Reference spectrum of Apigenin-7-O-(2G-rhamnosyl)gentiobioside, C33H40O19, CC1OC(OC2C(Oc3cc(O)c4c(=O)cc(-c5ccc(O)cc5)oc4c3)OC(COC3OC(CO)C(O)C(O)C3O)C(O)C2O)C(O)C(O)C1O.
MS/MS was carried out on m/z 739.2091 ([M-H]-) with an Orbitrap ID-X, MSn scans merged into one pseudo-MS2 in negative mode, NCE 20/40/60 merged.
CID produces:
MAJOR (over 30%): 269.0455
MODERATE (5 to 30%): 117.0347, 63.0239, 65.0032, 159.0451
MINOR (up to 5%): 107.0139, 268.0378, 225.0557, 135.0452, 161.0244, 151.0037, 183.0451, 93.0346, 149.0244, 41.0031, 201.0557
